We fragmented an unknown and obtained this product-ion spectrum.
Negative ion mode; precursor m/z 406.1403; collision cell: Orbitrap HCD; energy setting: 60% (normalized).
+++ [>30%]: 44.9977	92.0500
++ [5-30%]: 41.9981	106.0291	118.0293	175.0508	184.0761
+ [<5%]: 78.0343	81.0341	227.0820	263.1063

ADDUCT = [M+HCOO]-
NEUTRAL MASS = 361.1426
PRECURSOR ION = C22H20N3O5-
FRAGMENTS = 227.0820 C13H11N2O2-; 184.0761 C12H10NO-; 175.0508 C9H7N2O2-; 118.0293 C7H4NO-; 106.0291 C6H4NO-; 92.0500 C6H6N-; 78.0343 C5H4N-; 41.9981 CNO-
DIAGNOSTIC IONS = 41.9981 = cyanate
FORMULA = C21H19N3O3
RDBE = 14
GROUPS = amide; benzene ring
SMILES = CNC(=O)c1cccc(NC(=O)c2nc(-c3ccccc3)oc2C2CC2)c1
